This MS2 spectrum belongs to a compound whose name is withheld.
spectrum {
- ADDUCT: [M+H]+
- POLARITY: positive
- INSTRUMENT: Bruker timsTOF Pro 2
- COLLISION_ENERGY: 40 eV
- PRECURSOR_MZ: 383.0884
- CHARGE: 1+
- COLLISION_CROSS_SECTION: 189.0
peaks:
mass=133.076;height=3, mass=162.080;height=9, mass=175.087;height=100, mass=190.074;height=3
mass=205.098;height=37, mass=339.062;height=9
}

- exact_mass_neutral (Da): 382.0799
- Composition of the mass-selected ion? C17H17F2N2O4S+
- Fragmentation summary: 339.062 C15H13F2N2O3S+; 205.098 C11H13N2O2+
- Can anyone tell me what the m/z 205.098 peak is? C11H13N2O2+
- The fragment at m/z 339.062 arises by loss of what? C2H4O
- Suggest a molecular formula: C17H16F2N2O4S
- How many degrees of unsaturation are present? 10
- Groups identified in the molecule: lactam, methoxy, aniline nitrogen, sulfonamide, benzene ring, aryl fluoride
- Structure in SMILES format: COCN1C(=O)CCc2cc(NS(=O)(=O)c3ccc(F)cc3F)ccc21
